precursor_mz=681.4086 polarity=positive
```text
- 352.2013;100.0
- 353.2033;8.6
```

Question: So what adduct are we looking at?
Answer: [2M+Na]+
Question: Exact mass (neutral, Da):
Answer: 329.2103
Question: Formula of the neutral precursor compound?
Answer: C19H27N3O2
Question: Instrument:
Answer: Bruker timsTOF Pro 2
Question: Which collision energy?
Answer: 20 eV
Question: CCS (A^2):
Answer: 258.9
